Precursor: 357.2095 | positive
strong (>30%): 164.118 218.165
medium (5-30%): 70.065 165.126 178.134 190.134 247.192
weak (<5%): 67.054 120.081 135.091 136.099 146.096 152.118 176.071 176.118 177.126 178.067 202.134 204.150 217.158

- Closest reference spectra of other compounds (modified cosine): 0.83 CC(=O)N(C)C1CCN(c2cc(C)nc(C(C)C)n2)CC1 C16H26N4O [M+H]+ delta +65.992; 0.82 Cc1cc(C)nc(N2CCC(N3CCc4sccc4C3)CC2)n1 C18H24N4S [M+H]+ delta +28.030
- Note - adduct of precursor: [M+H]+
- Mass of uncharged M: 356.2024
- Candidate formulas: C17H26F2N4O2 (-0.4 ppm), C12H27ClF2N8 (+2.0 ppm), C13H33N4O3PS (+3.2 ppm); 22 CHNOPSFCl formulas within 5 ppm
- Which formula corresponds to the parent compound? C17H26F2N4O2
- Product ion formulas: 247.192 C14H23N4+, 218.165 C13H20N3+, 190.134 C11H16N3+, 178.134 C10H16N3+, 165.126 C9H15N3+, 164.118 C9H14N3+, 136.099 C8H12N2+, 70.065 C4H8N+
- Predicted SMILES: Cc1cc(N2CCC(N(C)C(=O)COC(F)F)CC2)nc(C(C)C)n1
- MS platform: Orbitrap ID-X
- Energy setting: NCE 60%
